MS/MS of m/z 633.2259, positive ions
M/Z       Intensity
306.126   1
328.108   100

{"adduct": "[2M+Na]+", "formula": "C15H16FN3O3", "precursor_ion": "C30H32F2N6NaO6+", "instrument": "Bruker timsTOF Pro 2", "collision_energy": "40 eV", "ccs": "233.1"}
